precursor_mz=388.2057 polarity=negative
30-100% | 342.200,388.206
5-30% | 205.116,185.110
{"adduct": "[M+HCOO]-", "formula": "C17H27F2N3O2", "fragments": "342.200 C17H26F2N3O2-; 205.116 C9H15F2N2O-; 185.110 C9H14FN2O-", "neutral_losses": "CH2O2 (formic acid from the adduct) to 342.200", "smiles": "C(=O)(NC(C)C1CCC(F)(F)CC1)NC1CC(=O)N2CCCCC12", "instrument": "Bruker timsTOF Pro 2", "collision_energy": "20 eV", "ccs": "195.9"}
